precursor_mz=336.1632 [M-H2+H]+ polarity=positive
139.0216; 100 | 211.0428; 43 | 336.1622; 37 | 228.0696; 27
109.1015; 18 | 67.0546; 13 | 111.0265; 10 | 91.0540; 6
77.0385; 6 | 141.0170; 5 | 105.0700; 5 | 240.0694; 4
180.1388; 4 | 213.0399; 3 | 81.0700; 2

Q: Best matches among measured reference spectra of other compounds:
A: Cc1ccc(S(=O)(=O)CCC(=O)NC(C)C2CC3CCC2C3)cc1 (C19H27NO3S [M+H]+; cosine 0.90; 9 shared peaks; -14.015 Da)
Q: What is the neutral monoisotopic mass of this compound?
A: 337.1712
Q: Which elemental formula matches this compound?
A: C18H27NO3S
Q: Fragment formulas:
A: 228.0696 C10H14NO3S+; 211.0428 C10H11O3S+; 139.0216 C7H7OS+; 111.0265 C6H7S+; 67.0546 C5H7+
Q: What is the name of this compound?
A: 1-(3,5-dimethylpiperidin-1-yl)-2-[(2-methylphenyl)methanesulfonyl]propan-1-one
Q: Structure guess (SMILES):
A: Cc1ccccc1CS(=O)(=O)C(C)C(=O)N1CC(C)CC(C)C1
Q: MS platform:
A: Bruker timsTOF Pro 2
Q: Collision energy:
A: stepped 20/40/60 eV
Q: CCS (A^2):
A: 180.7
